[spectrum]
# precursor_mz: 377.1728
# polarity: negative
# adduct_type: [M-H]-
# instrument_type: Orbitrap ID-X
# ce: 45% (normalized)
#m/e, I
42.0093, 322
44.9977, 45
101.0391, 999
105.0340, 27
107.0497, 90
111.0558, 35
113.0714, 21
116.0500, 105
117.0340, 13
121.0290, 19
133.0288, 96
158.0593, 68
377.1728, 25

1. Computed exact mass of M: 378.1804
2. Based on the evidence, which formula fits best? C20H22N6O2
3. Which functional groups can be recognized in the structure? tertiary amine; carbamate; benzene ring; piperazine
4. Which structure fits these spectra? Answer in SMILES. O=C(OCc1ccccc1)N1CCN(C(c2ccccc2)c2nn[nH]n2)CC1
